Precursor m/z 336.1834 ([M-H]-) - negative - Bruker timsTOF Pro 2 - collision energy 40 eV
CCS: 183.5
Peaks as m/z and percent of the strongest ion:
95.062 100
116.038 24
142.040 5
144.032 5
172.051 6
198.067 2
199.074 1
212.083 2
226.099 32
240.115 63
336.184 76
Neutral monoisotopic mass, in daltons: 337.1903. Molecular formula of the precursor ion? C19H22N5O-. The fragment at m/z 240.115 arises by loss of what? C5H8N2. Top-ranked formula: C19H23N5O. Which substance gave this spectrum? 5-{2-[(3,5-dimethyl-1H-pyrazol-1-yl)methyl]piperidine-1-carbonyl}-1H-1,3-benzodiazole. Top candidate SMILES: Cc1cc(C)n(CC2CCCCN2C(=O)c2ccc3[nH]cnc3c2)n1.
